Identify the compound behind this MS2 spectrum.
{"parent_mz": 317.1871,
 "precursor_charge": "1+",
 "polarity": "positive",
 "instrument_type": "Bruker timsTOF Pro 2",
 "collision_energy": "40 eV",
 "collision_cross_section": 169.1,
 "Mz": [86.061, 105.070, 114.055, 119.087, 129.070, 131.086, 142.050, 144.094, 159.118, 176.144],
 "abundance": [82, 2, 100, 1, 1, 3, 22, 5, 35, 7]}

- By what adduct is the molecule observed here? [M+H]+
- What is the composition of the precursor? C18H25N2O3+
- Which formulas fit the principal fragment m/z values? 176.144 C12H18N+, 159.118 C12H15+, 142.050 C6H8NO3+, 114.055 C5H8NO2+, 86.061 C4H8NO+
- what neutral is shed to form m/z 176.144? C6H7NO3
- Which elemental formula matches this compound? C18H24N2O3
- Contained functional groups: amide; lactam; benzene ring; morpholine; pyrrolidine
- Translate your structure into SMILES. C(=O)(CN1CCOCC1=O)N1CCCC1c1cc(C)ccc1C
